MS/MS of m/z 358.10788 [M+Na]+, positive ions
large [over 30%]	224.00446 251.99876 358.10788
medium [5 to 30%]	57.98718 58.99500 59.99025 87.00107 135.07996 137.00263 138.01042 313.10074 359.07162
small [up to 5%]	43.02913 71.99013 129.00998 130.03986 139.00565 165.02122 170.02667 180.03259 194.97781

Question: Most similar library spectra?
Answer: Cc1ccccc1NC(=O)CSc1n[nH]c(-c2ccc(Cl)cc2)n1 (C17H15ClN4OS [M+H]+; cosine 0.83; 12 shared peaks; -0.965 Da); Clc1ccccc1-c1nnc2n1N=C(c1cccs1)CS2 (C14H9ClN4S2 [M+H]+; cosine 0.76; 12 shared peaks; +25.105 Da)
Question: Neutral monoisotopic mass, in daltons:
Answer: 335.1191
Question: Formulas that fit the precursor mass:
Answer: C10H16ClF2N9 (+0.4 ppm), C17H21NO4S (-1.4 ppm), C9H23ClFN5O3S (-2.3 ppm); 31 CHNOPSFCl formulas within 5 ppm
Question: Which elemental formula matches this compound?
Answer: C17H21NO4S
Question: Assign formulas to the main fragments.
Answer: 170.02667 C7H8NO2S+
Question: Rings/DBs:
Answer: 8
Question: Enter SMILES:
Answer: Cc1ccccc1OCC(=O)NCC(OCCO)c1ccsc1
Question: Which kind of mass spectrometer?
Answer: Orbitrap ID-X, MSn scans merged into one pseudo-MS2
Question: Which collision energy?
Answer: merged NCE 20/40/45/60
